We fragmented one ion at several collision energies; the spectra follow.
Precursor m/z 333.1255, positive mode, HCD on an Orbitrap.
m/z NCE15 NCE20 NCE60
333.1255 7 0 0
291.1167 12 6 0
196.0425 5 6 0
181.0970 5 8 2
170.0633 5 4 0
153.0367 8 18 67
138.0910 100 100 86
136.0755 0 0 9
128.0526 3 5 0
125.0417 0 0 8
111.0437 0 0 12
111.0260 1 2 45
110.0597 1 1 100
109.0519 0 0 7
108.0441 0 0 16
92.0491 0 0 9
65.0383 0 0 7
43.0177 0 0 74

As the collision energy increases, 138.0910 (C8H12NO+) gives way to 110.0597 (C6H8NO+) as the dominant ion.
adduct: [M+H]+
fragments: 291.1167 C15H19N2O2S+, 153.0367 C8H9OS+, 138.0910 C8H12NO+, 111.0260 C6H7S+, 110.0597 C6H8NO+, 108.0441 C6H6NO+, 43.0177 C2H3O+
formula: C17H20N2O3S
smiles: CCOc1ccc(NC(=O)NCCc2ccc(C(C)=O)s2)cc1
